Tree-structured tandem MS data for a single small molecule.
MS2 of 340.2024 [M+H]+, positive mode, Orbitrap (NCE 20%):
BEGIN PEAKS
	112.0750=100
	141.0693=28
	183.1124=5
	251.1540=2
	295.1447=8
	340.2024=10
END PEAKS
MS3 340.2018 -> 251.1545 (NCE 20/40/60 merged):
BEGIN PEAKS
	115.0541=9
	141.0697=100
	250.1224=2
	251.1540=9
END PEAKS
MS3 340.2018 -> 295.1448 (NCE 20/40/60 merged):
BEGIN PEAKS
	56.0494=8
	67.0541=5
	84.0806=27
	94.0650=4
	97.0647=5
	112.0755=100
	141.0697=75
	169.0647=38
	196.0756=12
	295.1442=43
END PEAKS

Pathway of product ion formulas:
C20H26N3O2+ -(C3H7NO2)-> C17H19N2+
C20H26N3O2+ -(C2H7N)-> C18H19N2O2+
formula	C20H25N3O2
smiles	CN(C)C(=O)N1CCC(C(=O)NCc2cccc3ccccc23)CC1
